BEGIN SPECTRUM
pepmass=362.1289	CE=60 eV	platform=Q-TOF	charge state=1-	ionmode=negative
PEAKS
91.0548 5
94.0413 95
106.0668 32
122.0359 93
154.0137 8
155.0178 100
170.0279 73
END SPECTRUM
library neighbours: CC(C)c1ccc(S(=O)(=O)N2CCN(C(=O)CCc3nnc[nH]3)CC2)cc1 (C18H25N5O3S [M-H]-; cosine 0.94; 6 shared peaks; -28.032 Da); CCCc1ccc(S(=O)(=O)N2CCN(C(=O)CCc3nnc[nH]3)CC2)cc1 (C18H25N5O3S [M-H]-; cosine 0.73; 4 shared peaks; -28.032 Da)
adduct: [M-H]-
neutral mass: 363.1365
candidate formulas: C16H21N5O3S (-0.9 ppm), C14H26N3O4PS (-5.5 ppm), C12H23ClN7O2P (+6.2 ppm); 86 CHNOPSFCl formulas within 10 ppm
formula: C16H21N5O3S
fragments: 155.0178 C7H7O2S-; 122.0359 C5H4N3O-; 94.0413 C4H4N3-
groups: amide; sulfonamide; benzene ring; piperazine
name: 1-[4-(4-methylbenzenesulfonyl)piperazin-1-yl]-3-(4H-1,2,4-triazol-3-yl)propan-1-one
smiles: Cc1ccc(S(=O)(=O)N2CCN(C(=O)CCc3nnc[nH]3)CC2)cc1
